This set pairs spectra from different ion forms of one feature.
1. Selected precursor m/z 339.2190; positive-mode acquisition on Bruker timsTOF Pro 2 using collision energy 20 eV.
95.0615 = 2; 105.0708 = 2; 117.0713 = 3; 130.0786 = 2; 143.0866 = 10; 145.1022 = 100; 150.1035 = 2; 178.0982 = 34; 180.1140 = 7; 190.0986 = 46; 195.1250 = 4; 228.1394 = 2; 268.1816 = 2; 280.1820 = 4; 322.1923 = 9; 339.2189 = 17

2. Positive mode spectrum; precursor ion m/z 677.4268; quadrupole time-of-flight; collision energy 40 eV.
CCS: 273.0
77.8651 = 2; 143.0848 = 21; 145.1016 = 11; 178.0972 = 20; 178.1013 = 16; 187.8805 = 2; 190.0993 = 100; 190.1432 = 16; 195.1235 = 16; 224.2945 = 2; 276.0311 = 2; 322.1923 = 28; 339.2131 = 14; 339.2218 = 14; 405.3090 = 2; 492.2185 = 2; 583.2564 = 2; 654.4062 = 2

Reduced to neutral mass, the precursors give 338.2117 from 339.2190 as [M+H]+; 338.2098 from 677.4268 as [2M+H]+.
Q: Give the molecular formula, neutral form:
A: C20H26N4O
Q: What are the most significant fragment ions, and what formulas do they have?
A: from the [2M+H]+ precursor, 322.1923 C20H24N3O+, 195.1235 C9H15N4O+, 190.0993 C10H12N3O+, 178.0972 C9H12N3O+, 143.0848 C11H11+
Q: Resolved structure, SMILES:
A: C1(c2ccccc2C)CC(NC2CCC(=O)NC2c2ccnn2C)C1
